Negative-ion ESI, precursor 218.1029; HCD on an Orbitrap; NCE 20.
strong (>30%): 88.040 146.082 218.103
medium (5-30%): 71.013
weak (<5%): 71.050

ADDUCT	[M-H]-
NEUTRAL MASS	219.1107
FORMULA	C9H17NO5
FRAGMENTS	146.082 C6H12NO3-; 88.040 C3H6NO2-; 71.013 C3H3O2-
SMILES	CC(C)(CO)C(O)C(=O)NCCC(=O)O
NAME	pantothenic acid
